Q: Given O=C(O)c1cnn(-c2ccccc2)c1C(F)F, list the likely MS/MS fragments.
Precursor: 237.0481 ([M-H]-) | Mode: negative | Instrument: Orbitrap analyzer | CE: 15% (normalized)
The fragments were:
```
pic 237.047 intensité 25 (C11H7F2N2O2-)
pic 193.057 intensité 82 (C10H7F2N2-)
pic 173.051 intensité 100 (C10H6FN2-)
pic 153.045 intensité 3 (C10H5N2-)
pic 146.041 intensité 7
pic 117.027 intensité 3 (C4H3F2N2-)
```
